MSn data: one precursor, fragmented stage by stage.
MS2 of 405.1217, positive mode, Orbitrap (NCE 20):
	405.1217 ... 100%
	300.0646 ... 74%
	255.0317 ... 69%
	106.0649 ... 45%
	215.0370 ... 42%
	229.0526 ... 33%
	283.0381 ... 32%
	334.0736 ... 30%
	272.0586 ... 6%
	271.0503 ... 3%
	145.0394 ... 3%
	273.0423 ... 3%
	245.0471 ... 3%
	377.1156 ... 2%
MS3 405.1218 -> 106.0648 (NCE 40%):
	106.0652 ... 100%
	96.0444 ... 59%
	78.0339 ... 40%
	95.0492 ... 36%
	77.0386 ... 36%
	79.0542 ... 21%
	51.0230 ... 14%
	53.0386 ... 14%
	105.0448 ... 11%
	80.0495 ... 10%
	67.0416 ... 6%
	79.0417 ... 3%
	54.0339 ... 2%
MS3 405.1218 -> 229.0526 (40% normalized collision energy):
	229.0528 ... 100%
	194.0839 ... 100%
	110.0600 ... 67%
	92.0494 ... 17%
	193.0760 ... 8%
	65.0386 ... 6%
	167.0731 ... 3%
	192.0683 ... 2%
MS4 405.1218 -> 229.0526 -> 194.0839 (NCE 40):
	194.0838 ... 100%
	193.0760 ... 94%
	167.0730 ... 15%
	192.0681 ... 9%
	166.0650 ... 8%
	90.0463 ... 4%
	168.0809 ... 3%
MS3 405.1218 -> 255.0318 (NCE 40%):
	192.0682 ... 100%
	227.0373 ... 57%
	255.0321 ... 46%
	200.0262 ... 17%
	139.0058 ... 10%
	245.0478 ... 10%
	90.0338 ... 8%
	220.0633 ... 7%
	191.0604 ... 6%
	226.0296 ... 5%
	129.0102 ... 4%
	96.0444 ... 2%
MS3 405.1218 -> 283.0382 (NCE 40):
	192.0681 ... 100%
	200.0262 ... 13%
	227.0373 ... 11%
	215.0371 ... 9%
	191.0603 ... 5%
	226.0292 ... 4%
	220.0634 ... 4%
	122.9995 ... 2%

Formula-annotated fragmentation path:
C21H18ClN6O+ -(C14H10ClN5O)-> C7H8N+
C21H18ClN6O+ -(C7H10N2)-> C14H8ClN4O+
Adduct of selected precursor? [M+H]+. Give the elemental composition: C21H17ClN6O. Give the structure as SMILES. CC(NC(=O)c1nnn(-c2ccccc2Cl)c1-c1ccccn1)c1cccnc1.
